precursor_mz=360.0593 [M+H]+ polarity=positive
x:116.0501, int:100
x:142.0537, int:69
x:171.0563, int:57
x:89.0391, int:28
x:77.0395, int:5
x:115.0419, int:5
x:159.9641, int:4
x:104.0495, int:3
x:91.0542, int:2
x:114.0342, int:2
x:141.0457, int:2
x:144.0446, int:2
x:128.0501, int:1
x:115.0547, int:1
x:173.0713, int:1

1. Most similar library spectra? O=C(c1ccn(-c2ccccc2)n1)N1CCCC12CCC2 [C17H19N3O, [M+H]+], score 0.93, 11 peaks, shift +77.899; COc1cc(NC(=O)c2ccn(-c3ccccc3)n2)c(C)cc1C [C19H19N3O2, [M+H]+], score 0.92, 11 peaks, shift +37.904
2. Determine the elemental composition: C15H13N5O2S2
3. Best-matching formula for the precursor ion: C15H14N5O2S2+
4. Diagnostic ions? 77.0395 = phenyl
5. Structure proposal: CCSc1nnc(NC(=O)c2nn(-c3ccccc3)ccc2=O)s1
6. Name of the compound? N-[5-(ethylsulfanyl)-1,3,4-thiadiazol-2-yl]-4-oxo-1-phenyl-1,4-dihydropyridazine-3-carboxamide
7. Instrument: Bruker timsTOF Pro 2
8. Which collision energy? 60 eV
9. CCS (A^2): 184.3
